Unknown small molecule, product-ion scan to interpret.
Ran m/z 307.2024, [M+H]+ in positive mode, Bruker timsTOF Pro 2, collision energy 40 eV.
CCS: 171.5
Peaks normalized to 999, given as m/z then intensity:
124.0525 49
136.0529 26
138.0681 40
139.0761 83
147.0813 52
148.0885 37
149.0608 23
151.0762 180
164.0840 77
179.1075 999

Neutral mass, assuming [M+H]+: 307.2024 - 1.0073 = 306.1951 Da.
My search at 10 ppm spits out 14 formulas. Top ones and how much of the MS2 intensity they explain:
C17H26N2O3 +2.6 ppm, 100%
C12H27ClN6O +5.3 ppm, 87%
C10H23FN8O2 +7.6 ppm, 84%
Selected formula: C17H26N2O3 (error +2.6 ppm, RDBE 6).
Here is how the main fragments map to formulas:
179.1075 C11H15O2+, loss of C6H12N2O
164.0840 C10H12O2+, loss of C7H15N2O
148.0885 C10H12O+, loss of C7H15N2O2
147.0813 C10H11O+, loss of C7H16N2O2
139.0761 C8H11O2+, loss of C9H16N2O
138.0681 C8H10O2+, loss of C9H17N2O
124.0525 C7H8O2+, loss of C10H19N2O
Pieces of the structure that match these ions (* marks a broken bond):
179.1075 *C(C)(C)c1ccc(OC)c(OC)c1
139.0761 *c1ccc(OC)c(OC)c1
138.0681 *c1ccc(OC)c(OC)c1
ID: COc1ccc(C(C)(C)C(=O)N2CCCNCC2)cc1OC  FORMULA: C17H26N2O3
A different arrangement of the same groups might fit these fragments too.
